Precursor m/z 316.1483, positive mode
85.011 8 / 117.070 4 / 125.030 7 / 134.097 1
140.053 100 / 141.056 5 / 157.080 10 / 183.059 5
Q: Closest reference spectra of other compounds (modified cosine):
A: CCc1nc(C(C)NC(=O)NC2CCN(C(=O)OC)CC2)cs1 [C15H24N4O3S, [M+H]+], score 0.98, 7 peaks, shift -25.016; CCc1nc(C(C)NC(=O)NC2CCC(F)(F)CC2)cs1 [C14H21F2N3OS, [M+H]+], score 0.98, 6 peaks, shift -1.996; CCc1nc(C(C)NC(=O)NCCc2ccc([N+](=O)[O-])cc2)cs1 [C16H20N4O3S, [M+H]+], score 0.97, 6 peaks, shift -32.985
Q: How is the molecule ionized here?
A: [M+H]+
Q: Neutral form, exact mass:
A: 315.1405
Q: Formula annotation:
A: C17H21N3OS
Q: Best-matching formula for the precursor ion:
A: C17H22N3OS+
Q: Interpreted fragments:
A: 157.080 C7H13N2S+, 140.053 C7H10NS+, 125.030 C6H7NS+
Q: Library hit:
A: 1-(2,3-dihydro-1H-inden-2-yl)-3-[1-(2-ethyl-1,3-thiazol-4-yl)ethyl]urea
Q: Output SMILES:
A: CCc1nc(C(C)NC(=O)NC2Cc3ccccc3C2)cs1
Q: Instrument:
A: Bruker timsTOF Pro 2
Q: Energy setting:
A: 20/40/60 eV combined
Q: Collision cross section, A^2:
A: 178.8
